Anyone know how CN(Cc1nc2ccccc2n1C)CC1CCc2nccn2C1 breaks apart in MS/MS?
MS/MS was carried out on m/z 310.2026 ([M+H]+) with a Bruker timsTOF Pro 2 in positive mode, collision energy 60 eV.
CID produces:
high: 145.0764. mid: 77.0390 92.0499 103.0420 118.0653 119.0611 128.0500 133.0765.
